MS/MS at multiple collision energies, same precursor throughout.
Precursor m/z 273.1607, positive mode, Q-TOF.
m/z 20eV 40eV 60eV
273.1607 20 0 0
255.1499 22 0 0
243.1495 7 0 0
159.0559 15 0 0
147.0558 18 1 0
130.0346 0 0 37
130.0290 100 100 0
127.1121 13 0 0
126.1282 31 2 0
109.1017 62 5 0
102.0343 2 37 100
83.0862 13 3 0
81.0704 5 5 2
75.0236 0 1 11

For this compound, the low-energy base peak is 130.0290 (C8H4NO+) and the high-energy base peak is 102.0343 (C7H4N+).
1. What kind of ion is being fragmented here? [M+H]+
2. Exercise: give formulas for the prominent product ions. 255.1499 C16H19N2O+; 159.0559 C9H7N2O+; 147.0558 C8H7N2O+; 130.0290 C8H4NO+; 127.1121 C8H15O+; 126.1282 C8H16N+; 109.1017 C8H13+; 102.0343 C7H4N+
3. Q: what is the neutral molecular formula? C16H20N2O2
4. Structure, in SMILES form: CC(C)C1OCCC1CNC(=O)c1ccc(C#N)cc1
